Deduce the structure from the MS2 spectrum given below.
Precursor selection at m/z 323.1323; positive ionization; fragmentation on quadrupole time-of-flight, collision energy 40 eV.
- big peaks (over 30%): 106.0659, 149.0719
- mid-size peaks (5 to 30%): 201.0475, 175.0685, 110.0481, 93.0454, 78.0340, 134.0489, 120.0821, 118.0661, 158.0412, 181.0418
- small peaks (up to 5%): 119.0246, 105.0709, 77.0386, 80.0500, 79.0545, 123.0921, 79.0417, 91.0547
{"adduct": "[M+H]+", "neutral_mass": "322.1241", "fragments": "201.0475 C8H7F2N2O2+; 175.0685 C7H9F2N2O+; 78.0340 C5H4N+", "formula": "C15H16F2N4O2", "groups": "urea; pyridine", "smiles": "CC(NC(=O)Nc1cccc(OCC(F)F)n1)c1cccnc1", "name": "3-[6-(2,2-difluoroethoxy)pyridin-2-yl]-1-[1-(pyridin-3-yl)ethyl]urea"}
